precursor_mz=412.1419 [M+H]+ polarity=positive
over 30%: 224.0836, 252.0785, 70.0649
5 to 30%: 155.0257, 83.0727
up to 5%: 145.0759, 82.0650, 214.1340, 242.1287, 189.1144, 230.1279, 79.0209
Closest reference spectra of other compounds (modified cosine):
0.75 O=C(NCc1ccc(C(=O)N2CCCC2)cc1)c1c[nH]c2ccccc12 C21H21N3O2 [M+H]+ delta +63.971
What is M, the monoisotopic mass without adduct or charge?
411.1350
Formula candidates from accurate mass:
C12H20ClF2N9O3 (+0.1 ppm), C19H26Cl2F3NO (+0.7 ppm), C22H22ClN3O3 (-0.8 ppm), C14H22N9O2PS (-2.1 ppm), C15H19ClFN9O2 (+2.9 ppm); 78 CHNOPSFCl formulas within 5 ppm
Formula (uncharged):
C22H22ClN3O3
Exercise: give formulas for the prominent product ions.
252.0785 C13H15ClNO2+; 224.0836 C12H15ClNO+; 155.0257 C8H8ClO+; 83.0727 C5H9N+; 70.0649 C4H8N+
Class-specific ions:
70.0649 = pyrrolinium (proline/pyrrolidine immonium)
Which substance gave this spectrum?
2-(4-CHLORO-2-METHYLPHENOXY)-1-{2-[3-(3-METHYLPHENYL)-1,2,4-OXADIAZOL-5-YL]PYRROLIDIN-1-YL}ETHAN-1-ONE
Suggested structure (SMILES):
Cc1cccc(-c2noc(C3CCCN3C(=O)COc3ccc(Cl)cc3C)n2)c1
Instrument:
Orbitrap ID-X
Energy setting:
NCE 30%
